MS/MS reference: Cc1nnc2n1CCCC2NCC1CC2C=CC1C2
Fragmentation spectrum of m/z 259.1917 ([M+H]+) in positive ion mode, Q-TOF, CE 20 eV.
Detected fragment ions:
> 95.061/27 <C5H7N2+>
> 110.097/251 <C7H12N+>
> 136.087/999 <C7H10N3+>
> 153.114/21 <C7H13N4+>
> 176.144/831 <C12H18N+>
> 193.145/110 <C10H17N4+>
> 259.192/917 <C15H23N4+>
Collision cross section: 166.0
